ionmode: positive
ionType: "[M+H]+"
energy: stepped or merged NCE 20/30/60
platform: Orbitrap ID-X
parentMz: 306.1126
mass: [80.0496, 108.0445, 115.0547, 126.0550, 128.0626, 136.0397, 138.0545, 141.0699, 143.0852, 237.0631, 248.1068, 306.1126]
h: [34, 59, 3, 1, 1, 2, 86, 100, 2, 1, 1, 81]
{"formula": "C19H15NO3", "groups": "amide; benzene ring", "smiles": "c1c(NC(=O)Cc2ccc3ccccc3c2)ccc2c1OCO2"}
